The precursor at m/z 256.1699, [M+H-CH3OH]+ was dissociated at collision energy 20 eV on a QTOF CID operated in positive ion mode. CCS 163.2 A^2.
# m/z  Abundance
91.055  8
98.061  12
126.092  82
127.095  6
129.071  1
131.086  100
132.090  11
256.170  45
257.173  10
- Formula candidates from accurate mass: C18H25NO2 (+1.1 ppm), C11H25N7S (-1.3 ppm), C8H23F2N7O2 (+2.5 ppm), C15H26FNO3 (-2.9 ppm), C11H22FN7O (+6.4 ppm); 8 CHNOPSFCl formulas within 10 ppm
- Give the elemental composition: C18H25NO2
- Determine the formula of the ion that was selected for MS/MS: C17H22NO+
- Which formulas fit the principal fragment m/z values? 131.086 C10H11+; 126.092 C7H12NO+; 98.061 C5H8NO+; 91.055 C7H7+
- Diagnostic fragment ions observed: 91.055 = benzyl/tropylium
- Identify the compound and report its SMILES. COCCC1(C(=O)NCC2CC2c2ccccc2)CCC1
